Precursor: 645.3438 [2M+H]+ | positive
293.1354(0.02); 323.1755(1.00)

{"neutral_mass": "322.1681", "formula": "C20H22N2O2", "fragments": "323.1755 C20H23N2O2+", "instrument": "Bruker timsTOF Pro 2", "collision_energy": "20 eV", "ccs": "250.2"}
